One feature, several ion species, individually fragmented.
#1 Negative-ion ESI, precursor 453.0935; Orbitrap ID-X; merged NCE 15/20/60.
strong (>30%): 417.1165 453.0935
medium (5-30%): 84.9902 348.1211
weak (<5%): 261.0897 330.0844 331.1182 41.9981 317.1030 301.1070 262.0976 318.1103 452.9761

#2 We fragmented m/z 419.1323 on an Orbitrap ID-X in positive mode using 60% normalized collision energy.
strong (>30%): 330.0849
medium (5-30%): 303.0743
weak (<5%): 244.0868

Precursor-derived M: 418.1241 from 453.0935 as [M+Cl]-; 418.1250 from 419.1323 as [M+H]+.
formula: C20H17F3N4O3
fragments: from the [M+Cl]- precursor, 417.1165 C20H16F3N4O3-, 331.1182 C17H14F3N4-, 84.9902 CF3O-
class: Pyrimidines and pyrimidine derivatives
name: GNF-5
smiles: O=C(NCCO)c1cccc(-c2cc(Nc3ccc(OC(F)(F)F)cc3)ncn2)c1
